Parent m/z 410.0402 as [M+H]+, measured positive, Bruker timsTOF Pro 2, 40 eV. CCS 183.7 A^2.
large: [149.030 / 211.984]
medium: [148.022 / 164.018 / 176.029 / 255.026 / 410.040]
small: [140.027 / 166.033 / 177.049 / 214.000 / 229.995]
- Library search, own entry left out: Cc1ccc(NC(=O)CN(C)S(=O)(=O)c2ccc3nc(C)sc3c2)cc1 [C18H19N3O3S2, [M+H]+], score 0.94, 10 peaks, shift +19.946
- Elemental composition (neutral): C17H16ClN3O3S2
- Putative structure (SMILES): Cc1nc2ccc(S(=O)(=O)N(C)CC(=O)Nc3cccc(Cl)c3)cc2s1
